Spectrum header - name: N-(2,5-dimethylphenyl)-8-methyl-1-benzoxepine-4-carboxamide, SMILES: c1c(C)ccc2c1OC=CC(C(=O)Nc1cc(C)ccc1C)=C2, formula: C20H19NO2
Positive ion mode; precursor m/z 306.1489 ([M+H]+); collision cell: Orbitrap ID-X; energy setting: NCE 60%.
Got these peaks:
ABUNDANT [>30%]	129.070, 157.065, 185.059
LESS ABUNDANT [5-30%]	107.073, 122.096, 128.062
LOW ABUNDANCE [<5%]	100.075, 105.070, 145.064
